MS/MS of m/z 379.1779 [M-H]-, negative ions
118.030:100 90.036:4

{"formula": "C21H24N4O3", "fragments": "118.030 C7H4NO-, 90.036 C6H4N-", "rdbe": "12", "smiles": "CC1Cc2c(C(=O)N3CCC(Oc4cccc(C#N)c4)CC3)n[nH]c2C(C)O1", "name": "rac-3-({1-[(5R,7S)-5,7-dimethyl-1H,4H,5H,7H-pyrano[3,4-c]pyrazole-3-carbonyl]piperidin-4-yl}oxy)benzonitrile", "instrument": "Bruker timsTOF Pro 2", "collision_energy": "60 eV", "ccs": "214.2"}
